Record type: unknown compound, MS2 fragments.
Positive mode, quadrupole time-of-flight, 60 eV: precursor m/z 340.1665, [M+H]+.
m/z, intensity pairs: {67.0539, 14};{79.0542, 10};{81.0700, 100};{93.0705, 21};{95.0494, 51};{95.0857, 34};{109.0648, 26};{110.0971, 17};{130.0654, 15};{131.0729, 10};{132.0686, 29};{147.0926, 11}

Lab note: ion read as [M+H]+, so M = 340.1665 - 1.0073 = 339.1592 Da.
Within 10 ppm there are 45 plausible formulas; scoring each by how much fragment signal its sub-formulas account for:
C16H22FN3O4 -0.6 ppm, 100%
C19H21N3O3 +2.7 ppm, 100%
C17H18FN7 -4.6 ppm, 100%
Candidates C19H21N3O3 and C17H18FN7 share identical fragment coverage; final call C19H21N3O3 (+2.7 ppm, RDBE 11).
Peak-by-peak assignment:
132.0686 C8H8N2+, loss of C11H14NO3
130.0654 C9H8N+, loss of C10H14N2O3
110.0971 C7H12N+, loss of C12H10N2O3
109.0648 C7H9O+, loss of C12H13N3O2
95.0857 C7H11+, loss of C12H11N3O3
95.0494 C6H7O+, loss of C13H15N3O2
93.0705 C7H9+, loss of C12H13N3O3
81.0700 C6H9+, loss of C13H13N3O3
67.0539 C5H7+, loss of C14H15N3O3
Fragments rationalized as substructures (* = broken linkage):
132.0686 *Nc1ccc2[nH]c(*)cc2c1
130.0654 *c1ccc2[nH]c(C)cc2c1
81.0700 *C1CCCCC1*
Formula C19H21N3O3 - structure C1CCC2C(=O)N(CC(=O)Nc3ccc4[nH]c(C)cc4c3)C(=O)C2C1.
